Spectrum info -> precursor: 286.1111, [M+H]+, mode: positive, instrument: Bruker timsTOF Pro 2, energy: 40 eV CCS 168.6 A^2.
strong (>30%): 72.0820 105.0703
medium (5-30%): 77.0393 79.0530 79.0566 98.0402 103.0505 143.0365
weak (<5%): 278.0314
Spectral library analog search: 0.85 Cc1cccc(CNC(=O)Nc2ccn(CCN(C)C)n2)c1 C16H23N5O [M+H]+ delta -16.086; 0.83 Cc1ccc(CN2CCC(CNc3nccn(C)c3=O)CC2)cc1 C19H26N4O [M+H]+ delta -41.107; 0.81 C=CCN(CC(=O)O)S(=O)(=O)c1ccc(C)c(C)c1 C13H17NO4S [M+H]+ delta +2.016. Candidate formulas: C13H19NO4S (+1.2 ppm), C11H21F2NOS2 (+2.0 ppm), C9H12F5N5 (+8.9 ppm); 28 CHNOPSFCl formulas within 10 ppm. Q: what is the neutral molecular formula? C13H19NO4S. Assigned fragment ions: 105.0703 C8H9+, 77.0393 C6H5+, 72.0820 C4H10N+. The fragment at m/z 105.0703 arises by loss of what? C5H11NO4S. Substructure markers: 77.0393 = phenyl. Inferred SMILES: CCc1ccccc1S(=O)(=O)N(CC)C(C)C(=O)O.
